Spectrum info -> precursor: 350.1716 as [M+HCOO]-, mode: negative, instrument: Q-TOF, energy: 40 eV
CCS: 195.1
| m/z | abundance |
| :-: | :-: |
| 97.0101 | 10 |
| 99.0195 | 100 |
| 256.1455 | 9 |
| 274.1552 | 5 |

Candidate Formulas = C14H25F2N3S (-1.1 ppm), C10H24N7O2P (+1.6 ppm), C16H23N3O3 (-1.8 ppm), C13H24FN3O4 (-5.5 ppm), C12H19N9O (+7.0 ppm); 16 CHNOPSFCl formulas within 10 ppm
Formula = C16H23N3O3
Precursor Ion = C17H24N3O5-
Fragments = 274.1552 C15H20N3O2-; 256.1455 C15H18N3O-; 99.0195 C3H3N2O2-
Groups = amide; alcohol; urea; benzene ring; piperidine
Smiles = CC1(c2ccccc2)CCN(C(=O)C(CO)NC(N)=O)CC1
Name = [3-hydroxy-1-(4-methyl-4-phenylpiperidin-1-yl)-1-oxopropan-2-yl]urea
